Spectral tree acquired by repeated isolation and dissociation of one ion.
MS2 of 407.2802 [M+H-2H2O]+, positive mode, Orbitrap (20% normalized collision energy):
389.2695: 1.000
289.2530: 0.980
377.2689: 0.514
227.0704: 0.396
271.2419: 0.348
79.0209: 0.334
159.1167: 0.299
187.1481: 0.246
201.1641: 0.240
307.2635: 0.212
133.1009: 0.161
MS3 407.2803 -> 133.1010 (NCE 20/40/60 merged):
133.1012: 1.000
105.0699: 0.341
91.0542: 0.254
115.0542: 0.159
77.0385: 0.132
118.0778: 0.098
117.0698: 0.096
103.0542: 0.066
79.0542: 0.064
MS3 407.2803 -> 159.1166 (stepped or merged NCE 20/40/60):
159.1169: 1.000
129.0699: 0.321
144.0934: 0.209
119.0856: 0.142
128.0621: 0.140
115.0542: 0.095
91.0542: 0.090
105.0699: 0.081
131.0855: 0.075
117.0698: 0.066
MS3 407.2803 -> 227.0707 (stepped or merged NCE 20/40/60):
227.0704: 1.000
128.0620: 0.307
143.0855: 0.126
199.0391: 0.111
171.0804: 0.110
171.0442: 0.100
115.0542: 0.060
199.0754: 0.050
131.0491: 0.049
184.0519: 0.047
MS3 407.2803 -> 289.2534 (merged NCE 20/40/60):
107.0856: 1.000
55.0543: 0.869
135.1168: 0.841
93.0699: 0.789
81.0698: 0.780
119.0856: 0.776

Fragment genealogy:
C24H39O5+ -(C14H26O5)-> C10H13+
C24H39O5+ -(C12H24O5)-> C12H15+
C24H39O5+ -(C4H6O4)-> C20H33O+
Identify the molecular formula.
C24H42O7
What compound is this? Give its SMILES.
CC(CCOC(=O)CCC(=O)O)CCC1(C)C(C)CCC2(C)C1CC(O)C(O)C2(C)O
